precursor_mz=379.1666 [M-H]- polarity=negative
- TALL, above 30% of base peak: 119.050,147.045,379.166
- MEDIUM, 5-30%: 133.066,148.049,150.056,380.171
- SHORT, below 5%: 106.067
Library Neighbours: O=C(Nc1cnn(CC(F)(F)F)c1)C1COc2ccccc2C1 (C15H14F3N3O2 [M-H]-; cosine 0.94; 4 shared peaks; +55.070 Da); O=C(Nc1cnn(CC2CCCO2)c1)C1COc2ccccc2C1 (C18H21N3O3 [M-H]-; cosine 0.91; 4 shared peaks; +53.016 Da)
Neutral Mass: 380.1736
Candidate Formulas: C22H24N2O4 (+0.7 ppm), C20H21FN6O (-5.8 ppm), C17H30FO6P (-6.6 ppm); 84 CHNOPSFCl formulas within 10 ppm
Formula: C22H24N2O4
Smiles: Cc1c(NC(=O)C2COc3ccccc3C2)cccc1C(=O)N1CCOCC1
Instrument: Bruker timsTOF Pro 2
Collision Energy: 20/40/60 eV combined
Ccs: 198.3
